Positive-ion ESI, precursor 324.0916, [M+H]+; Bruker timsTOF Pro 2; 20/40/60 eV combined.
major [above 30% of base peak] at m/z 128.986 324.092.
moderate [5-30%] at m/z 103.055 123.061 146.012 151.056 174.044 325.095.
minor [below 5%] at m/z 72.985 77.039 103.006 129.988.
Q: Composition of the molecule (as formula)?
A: C15H15ClFN3O2
Q: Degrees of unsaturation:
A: 9
Q: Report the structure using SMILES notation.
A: CCn1ncc(Cl)c1C(=O)NC1CCOc2ccc(F)cc21
